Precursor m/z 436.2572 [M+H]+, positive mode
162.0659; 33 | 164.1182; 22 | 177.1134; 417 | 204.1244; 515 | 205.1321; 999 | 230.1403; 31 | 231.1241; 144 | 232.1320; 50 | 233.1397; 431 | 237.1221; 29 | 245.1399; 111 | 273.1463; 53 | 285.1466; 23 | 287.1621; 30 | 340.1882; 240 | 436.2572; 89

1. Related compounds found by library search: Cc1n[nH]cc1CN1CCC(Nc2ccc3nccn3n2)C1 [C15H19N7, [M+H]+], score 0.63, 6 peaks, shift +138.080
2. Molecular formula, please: C22H29N9O
3. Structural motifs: amide, pyrrolidine
4. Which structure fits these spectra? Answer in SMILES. CN(C(=O)c1ccc(N2CCCC2)nn1)C1CN(c2ccc3nnc(C(C)(C)C)n3n2)C1
5. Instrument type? Orbitrap ID-X
6. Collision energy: NCE 30
